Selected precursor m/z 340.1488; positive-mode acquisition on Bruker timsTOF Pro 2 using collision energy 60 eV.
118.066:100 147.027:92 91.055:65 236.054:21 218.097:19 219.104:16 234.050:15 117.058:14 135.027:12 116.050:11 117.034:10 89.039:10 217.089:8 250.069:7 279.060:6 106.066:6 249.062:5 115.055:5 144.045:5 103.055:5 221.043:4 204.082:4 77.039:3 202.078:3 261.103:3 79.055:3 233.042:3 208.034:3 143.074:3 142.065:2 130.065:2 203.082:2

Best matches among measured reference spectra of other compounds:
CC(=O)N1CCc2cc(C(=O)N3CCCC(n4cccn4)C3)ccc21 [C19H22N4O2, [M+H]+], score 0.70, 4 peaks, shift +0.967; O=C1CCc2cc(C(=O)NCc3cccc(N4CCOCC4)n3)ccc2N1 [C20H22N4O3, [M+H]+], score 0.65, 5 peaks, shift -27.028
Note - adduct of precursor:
[M+H]+
Which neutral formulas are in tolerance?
C19H21N3OS (+2.9 ppm), C14H27FNO3PS (-5.3 ppm), C21H19F2NO (-5.7 ppm), C12H23F5NO2P (+8.5 ppm); 52 CHNOPSFCl formulas within 10 ppm
Molecular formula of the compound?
C19H21N3OS
Ion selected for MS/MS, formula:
C19H22N3OS+
Unsaturation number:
11
Suggested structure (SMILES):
CN(C)Cc1ccc(C(N)=O)cc1NCc1csc2ccccc12
